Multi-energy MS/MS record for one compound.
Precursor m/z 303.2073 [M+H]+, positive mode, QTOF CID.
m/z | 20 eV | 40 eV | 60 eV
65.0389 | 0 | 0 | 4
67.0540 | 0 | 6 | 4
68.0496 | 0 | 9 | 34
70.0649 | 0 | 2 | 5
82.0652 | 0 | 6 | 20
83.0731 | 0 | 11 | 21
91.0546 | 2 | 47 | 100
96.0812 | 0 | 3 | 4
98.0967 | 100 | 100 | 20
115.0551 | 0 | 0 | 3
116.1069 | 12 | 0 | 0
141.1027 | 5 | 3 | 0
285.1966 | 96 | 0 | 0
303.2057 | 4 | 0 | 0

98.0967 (C6H12N+) rules the low-energy spectrum, and 91.0546 (C7H7+) rules the high-energy one.
formula	C18H26N2O2
smiles	CN(CC(O)C1CC1)C(=O)NCC1(c2ccccc2)CCC1
